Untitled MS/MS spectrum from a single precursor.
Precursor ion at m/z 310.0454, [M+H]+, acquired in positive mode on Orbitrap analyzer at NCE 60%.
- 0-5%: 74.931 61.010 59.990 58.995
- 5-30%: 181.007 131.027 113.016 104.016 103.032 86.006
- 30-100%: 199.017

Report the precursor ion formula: C13H10F2N3O2S+
Formula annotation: C13H9F2N3O2S
What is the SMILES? O=C(Nc1c(F)cccc1F)c1cnc2n(c1=O)CCS2
